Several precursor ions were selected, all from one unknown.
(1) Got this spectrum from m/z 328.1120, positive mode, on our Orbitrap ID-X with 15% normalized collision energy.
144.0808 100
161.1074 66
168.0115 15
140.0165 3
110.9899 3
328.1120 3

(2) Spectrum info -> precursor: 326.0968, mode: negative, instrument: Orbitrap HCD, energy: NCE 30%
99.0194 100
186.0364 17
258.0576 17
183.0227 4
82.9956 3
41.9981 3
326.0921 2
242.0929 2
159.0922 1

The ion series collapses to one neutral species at 327.1047 from 328.1120 as [M+H]+; 327.1041 from 326.0968 as [M-H]-.
- Neutral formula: C17H17N3O2S
- Fragment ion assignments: from the [M-H]- precursor, 183.0227 C7H7N2O2S-; 99.0194 C3H3N2O2-; 82.9956 C4H3S-
- What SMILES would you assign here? O=C(CNC(=O)c1cccs1)NCCc1c[nH]c2ccccc12
